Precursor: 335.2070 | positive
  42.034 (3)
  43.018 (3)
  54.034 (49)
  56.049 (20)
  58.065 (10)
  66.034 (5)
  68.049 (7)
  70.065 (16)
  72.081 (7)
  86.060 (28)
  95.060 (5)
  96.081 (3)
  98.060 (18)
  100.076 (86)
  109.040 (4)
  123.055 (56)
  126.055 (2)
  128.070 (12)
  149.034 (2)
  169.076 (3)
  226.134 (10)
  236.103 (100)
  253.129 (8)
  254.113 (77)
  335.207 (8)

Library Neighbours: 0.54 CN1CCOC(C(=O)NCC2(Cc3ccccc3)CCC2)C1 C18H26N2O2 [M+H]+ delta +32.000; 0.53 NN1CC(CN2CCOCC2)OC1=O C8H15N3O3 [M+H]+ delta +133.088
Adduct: [M+H]+
Candidate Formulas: C17H34O2S2 (-0.9 ppm), C12H26F4N4O2 (+1.6 ppm), C17H26N4O3 (-2.3 ppm), C10H23FN10O2 (+2.3 ppm), C10H26N10OS (-4.3 ppm); 10 CHNOPSFCl formulas within 5 ppm
Formula: C17H26N4O3
Precursor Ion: C17H27N4O3+
Fragments: 236.103 C11H14N3O3+, 123.055 C6H7N2O+, 100.076 C5H10NO+, 86.060 C4H8NO+, 54.034 C3H4N+
Diagnostic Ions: 100.076 = methylene-morpholinium
Groups: amide; morpholine; pyrazole
Smiles: Cc1cc(C(=O)N2CCOCC2)nn1CC(=O)NC1CCCCC1
Instrument: Orbitrap ID-X, MSn scans merged into one pseudo-MS2
Collision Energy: merged NCE 20/30/40/60
